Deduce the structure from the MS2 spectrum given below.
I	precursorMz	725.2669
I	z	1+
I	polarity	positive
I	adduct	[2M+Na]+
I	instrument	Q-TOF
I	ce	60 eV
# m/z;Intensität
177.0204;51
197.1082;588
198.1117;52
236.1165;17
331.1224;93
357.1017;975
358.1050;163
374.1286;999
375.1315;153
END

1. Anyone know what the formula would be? C20H18FN3O2
2. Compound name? 2-fluoro-6-({1-phenyl-1H,4H,5H,6H-cyclopenta[c]pyrazol-3-yl}methoxy)benzamide
3. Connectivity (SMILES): NC(=O)c1c(F)cccc1OCc1nn(-c2ccccc2)c2c1CCC2
